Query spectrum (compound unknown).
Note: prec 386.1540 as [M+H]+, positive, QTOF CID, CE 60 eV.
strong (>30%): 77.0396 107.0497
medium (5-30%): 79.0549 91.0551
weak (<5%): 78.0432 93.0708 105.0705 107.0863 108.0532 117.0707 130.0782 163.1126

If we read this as [M+H]+, the neutral should be 386.1540 - 1.0073 = 385.1467 Da.
Of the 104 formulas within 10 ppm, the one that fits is C20H23N3O3S (+1.8 ppm, RDBE 11).
Peak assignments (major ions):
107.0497 C7H7O+, loss of C13H17N3O2S
93.0708 C7H9+, loss of C13H15N3O3S
91.0551 C7H7+, loss of C13H17N3O3S; benzyl/tropylium
79.0549 C6H7+, loss of C14H17N3O3S
77.0396 C6H5+, loss of C14H19N3O3S; phenyl
Likely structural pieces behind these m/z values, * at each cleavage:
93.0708 *Cc1cccc(*)c1
91.0551 *Cc1cccc(*)c1
79.0549 *c1cccc(*)c1
77.0396 *c1cccc(*)c1
Pretty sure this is 6-methanesulfonyl-N-{[3-(2-methylpropoxy)phenyl]methyl}quinazolin-4-amine, C20H23N3O3S, SMILES CC(C)COc1cccc(CNc2ncnc3ccc(S(C)(=O)=O)cc23)c1.
